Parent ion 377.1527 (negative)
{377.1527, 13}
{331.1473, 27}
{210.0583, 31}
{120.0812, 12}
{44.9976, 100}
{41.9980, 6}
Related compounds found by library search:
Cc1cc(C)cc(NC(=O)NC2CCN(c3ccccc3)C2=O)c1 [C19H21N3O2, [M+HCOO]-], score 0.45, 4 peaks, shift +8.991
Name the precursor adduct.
[M+HCOO]-
Calculate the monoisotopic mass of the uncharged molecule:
332.1558
Which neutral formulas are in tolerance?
C10H23ClF2N6O2 (+1.8 ppm), C14H20N8S (+4.0 ppm), C18H24N2O2S (-4.1 ppm); 27 CHNOPSFCl formulas within 5 ppm
Empirical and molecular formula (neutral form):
C18H24N2O2S
Write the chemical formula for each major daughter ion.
331.1473 C18H23N2O2S-, 210.0583 C10H12NO2S-, 120.0812 C8H10N-, 41.9980 CNO-
Write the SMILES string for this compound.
Cc1ccc(NC(=O)NCCC(CCO)c2cccs2)cc1C
Instrument:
Orbitrap ID-X
Energy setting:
NCE 15/20/60 merged
